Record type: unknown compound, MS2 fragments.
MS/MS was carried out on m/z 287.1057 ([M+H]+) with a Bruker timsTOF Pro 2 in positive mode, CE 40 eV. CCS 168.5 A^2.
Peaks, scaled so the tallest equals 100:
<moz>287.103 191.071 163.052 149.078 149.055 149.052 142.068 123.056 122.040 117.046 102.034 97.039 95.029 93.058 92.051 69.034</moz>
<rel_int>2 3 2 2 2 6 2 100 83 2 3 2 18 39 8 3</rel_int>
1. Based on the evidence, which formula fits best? C13H11FN6O
2. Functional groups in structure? benzene ring; aryl fluoride
3. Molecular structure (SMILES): Fc1cccc(-c2nnn(Cc3noc(C4CC4)n3)n2)c1
